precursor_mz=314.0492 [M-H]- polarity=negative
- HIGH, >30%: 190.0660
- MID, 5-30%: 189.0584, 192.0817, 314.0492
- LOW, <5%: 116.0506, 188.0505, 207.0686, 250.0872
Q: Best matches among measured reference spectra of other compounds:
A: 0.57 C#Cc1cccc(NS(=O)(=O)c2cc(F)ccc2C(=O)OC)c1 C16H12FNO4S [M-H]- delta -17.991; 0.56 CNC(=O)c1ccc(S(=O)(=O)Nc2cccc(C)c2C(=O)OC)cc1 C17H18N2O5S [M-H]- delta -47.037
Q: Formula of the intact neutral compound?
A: C16H13NO4S
Q: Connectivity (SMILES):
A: COC(=O)C1=C(c2ccccc2)c2ccccc2S(=O)(=O)N1
Q: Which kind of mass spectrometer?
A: Orbitrap ID-X, MSn scans merged into one pseudo-MS2
Q: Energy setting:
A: merged NCE 20/40/60
